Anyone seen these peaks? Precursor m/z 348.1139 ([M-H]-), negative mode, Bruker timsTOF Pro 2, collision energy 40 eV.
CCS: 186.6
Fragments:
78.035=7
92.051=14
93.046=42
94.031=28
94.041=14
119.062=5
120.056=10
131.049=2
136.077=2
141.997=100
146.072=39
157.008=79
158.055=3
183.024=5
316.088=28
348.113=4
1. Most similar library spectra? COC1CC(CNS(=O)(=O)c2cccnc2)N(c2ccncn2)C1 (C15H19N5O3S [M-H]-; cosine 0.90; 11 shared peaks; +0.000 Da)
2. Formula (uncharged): C15H19N5O3S
3. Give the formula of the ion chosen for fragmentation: C15H18N5O3S-
4. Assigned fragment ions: 316.088 C14H14N5O2S-; 157.008 C5H5N2O2S-; 146.072 C8H8N3-; 141.997 C5H4NO2S-; 120.056 C6H6N3-; 94.041 C4H4N3-; 93.046 C5H5N2-; 92.051 C6H6N-
5. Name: N-{[(2R,4R)-4-methoxy-1-(pyrimidin-4-yl)pyrrolidin-2-yl]methyl}pyridine-4-sulfonamide
6. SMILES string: COC1CC(CNS(=O)(=O)c2ccncc2)N(c2ccncn2)C1
